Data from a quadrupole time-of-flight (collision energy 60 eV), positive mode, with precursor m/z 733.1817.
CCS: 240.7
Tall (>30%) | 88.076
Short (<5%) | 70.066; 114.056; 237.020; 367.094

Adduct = [2M+H]+
Neutral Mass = 366.0861
Formula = C14H17F3N2O4S
Smiles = C(F)(F)(F)c1cc(CNC(=O)N2CCOCC2)cc(S(C)(=O)=O)c1
